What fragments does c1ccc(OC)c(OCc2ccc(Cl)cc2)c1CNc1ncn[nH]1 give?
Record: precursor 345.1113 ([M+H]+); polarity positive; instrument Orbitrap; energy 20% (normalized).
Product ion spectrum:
| m/z | rel. int. | ion |
|---|---|---|
| 85.0509 | 232 | C2H5N4+ |
| 97.0510 | 252 | C3H5N4+ |
| 125.0154 | 501 | C7H6Cl+ |
| 137.0599 | 558 | C8H9O2+ |
| 201.0469 | 39 | C13H10Cl+ |
| 209.0592 | 999 |  |
| 220.0959 | 84 | C10H12N4O2+ |
| 221.0593 | 47 | C15H9O2+ |
| 229.0418 | 46 | C14H10ClO+ |
| 261.0679 | 220 | C15H14ClO2+ |
| 345.1115 | 196 | C17H18ClN4O2+ |
